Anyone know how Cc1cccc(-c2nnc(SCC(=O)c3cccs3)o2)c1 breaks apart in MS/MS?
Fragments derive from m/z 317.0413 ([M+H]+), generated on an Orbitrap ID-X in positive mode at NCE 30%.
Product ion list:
-----
91.0539 : 6 <C7H7+>;
97.0103 : 9 <C5H5S+>;
109.0644 : 12;
110.9896 : 47 <C5H3OS+>;
117.0696 : 12;
118.0648 : 5;
119.0489 : 27;
119.0599 : 6 <C7H7N2+>;
125.0052 : 4 <C6H5OS+>;
128.9824 : 11 <C5H5S2+>;
156.9773 : 6 <C6H5OS2+>;
159.0550 : 100 <C9H7N2O+>;
173.0709 : 9;
200.0527 : 5;
205.0429 : 5 <C10H9N2OS+>;
317.0414 : 7 <C15H13N2O2S2+>
-----
